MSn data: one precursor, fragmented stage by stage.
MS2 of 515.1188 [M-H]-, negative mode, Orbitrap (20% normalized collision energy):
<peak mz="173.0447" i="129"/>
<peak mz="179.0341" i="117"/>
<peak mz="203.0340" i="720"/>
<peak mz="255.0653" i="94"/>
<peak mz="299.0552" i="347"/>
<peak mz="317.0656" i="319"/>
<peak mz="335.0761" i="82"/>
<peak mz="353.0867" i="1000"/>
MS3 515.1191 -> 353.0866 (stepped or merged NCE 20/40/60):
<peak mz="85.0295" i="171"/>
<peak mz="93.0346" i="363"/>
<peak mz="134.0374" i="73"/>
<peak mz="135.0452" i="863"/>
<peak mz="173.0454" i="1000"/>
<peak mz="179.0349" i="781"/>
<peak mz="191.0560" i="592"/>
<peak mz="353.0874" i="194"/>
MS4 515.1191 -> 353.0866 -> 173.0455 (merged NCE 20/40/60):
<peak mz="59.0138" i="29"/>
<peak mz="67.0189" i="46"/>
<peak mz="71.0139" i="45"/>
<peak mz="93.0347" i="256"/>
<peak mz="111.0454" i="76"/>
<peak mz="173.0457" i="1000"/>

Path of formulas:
C25H23O12- -(C9H6O3)-> C16H17O9- -(C9H8O4)-> C7H9O5-
Anyone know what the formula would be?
C25H24O12
How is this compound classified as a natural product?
Shikimates and Phenylpropanoids / Phenylpropanoids (C6-C3) / Cinnamic acids and derivatives
Report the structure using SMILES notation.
C(=Cc1ccc(O)c(O)c1)C(=O)OC1(C(=O)O)CC(O)C(OC(=O)C=Cc2ccc(O)c(O)c2)C(O)C1
Record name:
1,4-Dicaffeoylquinic acid
